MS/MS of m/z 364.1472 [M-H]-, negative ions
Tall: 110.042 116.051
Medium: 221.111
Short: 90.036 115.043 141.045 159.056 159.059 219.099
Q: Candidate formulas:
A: C10H25F2N5O5S (+0.1 ppm), C21H20FN3O2 (+1.4 ppm), C14H28N3O4PS (+1.8 ppm), C10H26Cl2FN7O2 (+9.8 ppm), C14H27ClF3NO4 (-9.8 ppm); 74 CHNOPSFCl formulas within 10 ppm
Q: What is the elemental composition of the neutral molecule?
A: C21H20FN3O2
Q: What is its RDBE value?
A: 13
Q: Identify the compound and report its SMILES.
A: O=C(Nc1ccc(F)cc1)C1CCN(C(=O)c2cc3ccccc3[nH]2)CC1
Q: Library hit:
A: N-(4-fluorophenyl)-1-(1H-indole-2-carbonyl)piperidine-4-carboxamide
Q: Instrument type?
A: Bruker timsTOF Pro 2
Q: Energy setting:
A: 60 eV
Q: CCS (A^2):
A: 183.5
